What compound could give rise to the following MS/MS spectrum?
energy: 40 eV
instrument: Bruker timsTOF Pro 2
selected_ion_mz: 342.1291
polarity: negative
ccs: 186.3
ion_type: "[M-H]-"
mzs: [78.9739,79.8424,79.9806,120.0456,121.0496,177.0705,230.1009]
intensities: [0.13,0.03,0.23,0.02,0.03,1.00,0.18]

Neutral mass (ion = [M-H]-): 342.1291 + 1.0073 = 343.1364 Da.
We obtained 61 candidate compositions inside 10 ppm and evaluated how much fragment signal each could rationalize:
C15H22FN3O3S -0.6 ppm, 98%
C9H23FN7O2PS +2.4 ppm, 98%
C18H21N3O2S +2.7 ppm, 96%
C12H23F2N3O4S -4.0 ppm, 97%
C10H25N5O4S2 +4.6 ppm, 97%
No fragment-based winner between C15H22FN3O3S and C9H23FN7O2PS; C15H22FN3O3S is assigned (-0.6 ppm, RDBE 6).
The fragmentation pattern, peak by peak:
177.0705 C6H13N2O2S-, loss of C9H8FNO
79.9806 H2NO2S-, loss of C15H19FN2O
78.9739 HNO2S-, loss of C15H20FN2O
Candidate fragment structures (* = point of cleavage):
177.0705 *N1CCC(CS(N)(=O)=O)CC1
79.9806 *S(N)(=O)=O
78.9739 *S(N)(=O)=O
The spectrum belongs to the C15H22FN3O3S compound NS(=O)(=O)CC1CCN(C(=O)NCCc2cccc(F)c2)CC1.
Other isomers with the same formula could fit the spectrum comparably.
